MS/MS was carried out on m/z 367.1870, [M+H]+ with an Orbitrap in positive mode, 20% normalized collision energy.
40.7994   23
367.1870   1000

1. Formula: C19H22N6O2
